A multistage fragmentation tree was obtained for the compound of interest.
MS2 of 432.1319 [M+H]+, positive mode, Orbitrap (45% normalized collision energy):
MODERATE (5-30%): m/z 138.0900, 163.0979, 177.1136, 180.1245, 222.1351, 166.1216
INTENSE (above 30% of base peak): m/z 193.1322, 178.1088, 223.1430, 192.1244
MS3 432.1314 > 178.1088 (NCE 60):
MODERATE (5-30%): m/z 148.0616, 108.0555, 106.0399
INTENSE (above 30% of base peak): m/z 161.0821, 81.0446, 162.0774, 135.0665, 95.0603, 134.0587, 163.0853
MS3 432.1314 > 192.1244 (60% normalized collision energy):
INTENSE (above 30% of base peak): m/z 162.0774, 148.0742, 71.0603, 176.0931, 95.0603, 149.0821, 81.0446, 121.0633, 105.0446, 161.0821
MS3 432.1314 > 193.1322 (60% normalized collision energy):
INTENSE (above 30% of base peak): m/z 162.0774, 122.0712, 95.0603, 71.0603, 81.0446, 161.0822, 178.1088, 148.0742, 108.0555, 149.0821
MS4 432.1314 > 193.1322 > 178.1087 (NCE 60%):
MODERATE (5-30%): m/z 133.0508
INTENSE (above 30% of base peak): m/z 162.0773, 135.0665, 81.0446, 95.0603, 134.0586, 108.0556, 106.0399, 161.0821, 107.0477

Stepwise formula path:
C17H21F3N5O3S+ -(C9H9F3O3S)-> C8H12N5+
C17H21F3N5O3S+ -(C8H7F3O3S)-> C9H14N5+
C17H21F3N5O3S+ -(C8H6F3O3S)-> C9H15N5+ -(CH3)-> C8H12N5+
{"formula": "C17H20F3N5O3S", "smiles": "c1nc(N2CCOCC2)nc(N(C)C)c1NS(=O)(=O)c1cccc(C(F)(F)F)c1"}
